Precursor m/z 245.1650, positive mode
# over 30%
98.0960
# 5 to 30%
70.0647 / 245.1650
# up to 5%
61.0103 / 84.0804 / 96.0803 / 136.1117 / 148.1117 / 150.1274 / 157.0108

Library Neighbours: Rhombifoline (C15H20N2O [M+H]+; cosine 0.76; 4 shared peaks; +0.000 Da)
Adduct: [M+H]+
Candidate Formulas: C15H20N2O (+0.7 ppm), C12H21FN2O2 (-4.0 ppm)
Formula: C15H20N2O
Class: Lupin alkaloids
Smiles: O=c1cccc2n1CC1CC2CN2CCCCC12
Main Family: Fabaceae
Instrument: Orbitrap ID-X
Collision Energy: 60% (normalized)
